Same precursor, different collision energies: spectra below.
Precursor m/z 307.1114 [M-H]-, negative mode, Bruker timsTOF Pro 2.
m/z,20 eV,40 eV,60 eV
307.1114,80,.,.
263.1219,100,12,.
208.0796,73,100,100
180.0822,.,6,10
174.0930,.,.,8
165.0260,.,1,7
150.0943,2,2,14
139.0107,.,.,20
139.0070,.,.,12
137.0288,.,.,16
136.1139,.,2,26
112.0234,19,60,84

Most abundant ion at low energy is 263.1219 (C14H19N2OS-); at high energy it is 208.0796 (C11H14NOS-).
{"formula": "C15H20N2O3S", "smiles": "CCc1ncc(C(=O)N2C(C(=O)O)CC3CCCCC32)s1"}
